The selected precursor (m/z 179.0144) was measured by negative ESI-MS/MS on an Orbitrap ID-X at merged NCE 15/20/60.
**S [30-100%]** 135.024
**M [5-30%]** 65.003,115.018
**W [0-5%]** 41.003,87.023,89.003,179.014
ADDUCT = [M-H]-
NEUTRAL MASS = 180.0223
CANDIDATE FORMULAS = C4H6ClFN4O (+1.4 ppm), C7H7F3S (-2.1 ppm), C6H10Cl2N2 (-2.4 ppm), C12H4O2 (+3.0 ppm), C9H5FO3 (-3.3 ppm); 6 CHNOPSFCl formulas within 5 ppm
FORMULA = C9H5FO3
FRAGMENTS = 135.024 C8H4FO-, 115.018 C8H3O-, 87.023 C7H3-
SMILES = O=C(O)c1cc2cccc(F)c2o1
